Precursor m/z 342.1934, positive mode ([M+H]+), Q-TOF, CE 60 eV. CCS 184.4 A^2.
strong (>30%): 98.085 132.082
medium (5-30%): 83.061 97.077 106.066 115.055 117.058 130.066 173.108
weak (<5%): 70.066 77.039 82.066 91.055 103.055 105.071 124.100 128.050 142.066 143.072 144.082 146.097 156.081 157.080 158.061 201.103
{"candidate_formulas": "C18H23N5O2 (+2.8 ppm), C12H25F2N5O4 (-3.9 ppm), C13H24ClN9 (+5.3 ppm); 32 CHNOPSFCl formulas within 10 ppm", "formula": "C18H23N5O2", "smiles": "n1oc(C)nc1CN1CCN(C2CCc3ccccc3NC2=O)CC1"}
